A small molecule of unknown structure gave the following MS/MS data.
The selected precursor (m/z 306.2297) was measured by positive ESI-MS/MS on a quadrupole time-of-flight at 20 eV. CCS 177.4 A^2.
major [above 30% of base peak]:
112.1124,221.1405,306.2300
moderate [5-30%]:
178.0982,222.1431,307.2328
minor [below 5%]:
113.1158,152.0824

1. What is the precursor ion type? [M+H]+
2. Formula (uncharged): C16H27N5O
3. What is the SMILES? COc1ccnc(N2CCN(CCN3CCCCC3)CC2)n1
